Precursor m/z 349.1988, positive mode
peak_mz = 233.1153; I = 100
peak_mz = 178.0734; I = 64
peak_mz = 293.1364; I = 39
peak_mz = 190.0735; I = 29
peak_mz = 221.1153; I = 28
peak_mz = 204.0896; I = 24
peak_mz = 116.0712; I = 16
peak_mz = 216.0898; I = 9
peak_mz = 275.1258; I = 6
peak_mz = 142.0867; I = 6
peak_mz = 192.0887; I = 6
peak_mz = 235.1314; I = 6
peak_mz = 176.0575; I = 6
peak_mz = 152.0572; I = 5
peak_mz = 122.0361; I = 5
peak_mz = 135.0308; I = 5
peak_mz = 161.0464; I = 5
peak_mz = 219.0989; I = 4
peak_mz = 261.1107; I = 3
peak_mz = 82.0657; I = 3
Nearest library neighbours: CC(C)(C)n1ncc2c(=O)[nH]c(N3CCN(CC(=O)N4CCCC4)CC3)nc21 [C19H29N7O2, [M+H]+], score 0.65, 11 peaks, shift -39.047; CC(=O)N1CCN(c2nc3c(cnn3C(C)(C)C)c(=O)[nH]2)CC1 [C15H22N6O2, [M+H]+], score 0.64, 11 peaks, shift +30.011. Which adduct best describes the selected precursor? [M+H]+. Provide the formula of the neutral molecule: C16H24N6O3. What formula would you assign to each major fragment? 293.1364 C12H17N6O3+, 233.1153 C10H13N6O+, 221.1153 C9H13N6O+, 190.0735 C8H8N5O+, 178.0734 C7H8N5O+. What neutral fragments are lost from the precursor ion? C4H8 (butene) to 293.1364. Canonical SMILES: COCC(=O)N1CCN(c2nc3c(cnn3C(C)(C)C)c(=O)[nH]2)CC1. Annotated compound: 1-tert-butyl-6-[4-(2-methoxyacetyl)piperazin-1-yl]-1H,4H,5H-pyrazolo[3,4-d]pyrimidin-4-one. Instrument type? Bruker timsTOF Pro 2. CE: 40 eV. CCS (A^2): 186.4.
